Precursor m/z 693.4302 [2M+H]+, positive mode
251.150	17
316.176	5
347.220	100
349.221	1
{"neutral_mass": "346.2117", "formula": "C17H26N6O2", "smiles": "Cc1c(C2C(NCc3noc(C(C)(C)C)n3)CC(=O)N2C)cnn1C", "instrument": "Bruker timsTOF Pro 2", "collision_energy": "20 eV", "ccs": "276.7"}
